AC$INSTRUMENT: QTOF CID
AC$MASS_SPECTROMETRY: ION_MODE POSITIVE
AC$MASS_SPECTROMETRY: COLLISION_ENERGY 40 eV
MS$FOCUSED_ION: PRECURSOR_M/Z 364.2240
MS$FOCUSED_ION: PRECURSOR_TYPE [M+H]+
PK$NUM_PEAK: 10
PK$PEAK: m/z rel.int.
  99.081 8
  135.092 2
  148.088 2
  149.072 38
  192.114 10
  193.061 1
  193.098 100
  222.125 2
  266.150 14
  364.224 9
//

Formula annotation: C19H29N3O4
Give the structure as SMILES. C1CC(CN(C(=O)c2nn(C)c3c2CC(C)OC3C)C2COC2)CCO1
